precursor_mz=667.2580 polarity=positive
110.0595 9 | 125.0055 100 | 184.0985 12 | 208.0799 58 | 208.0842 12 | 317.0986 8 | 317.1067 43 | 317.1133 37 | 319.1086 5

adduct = [2M+H]+
neutral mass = 333.1259
formula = C15H19N5O2S
fragments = 317.1067 C15H17N4O2S+; 208.0842 C8H10N5O2+; 208.0799 C11H14NOS+; 125.0055 C6H5OS+; 110.0595 C6H8NO+
groups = amide; piperidine; thiophene; imidazole
smiles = Cc1csc(C(=O)N2CCC(n3cnc(C(N)=O)c3N)CC2)c1
instrument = Bruker timsTOF Pro 2
collision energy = 60 eV
ccs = 252.9
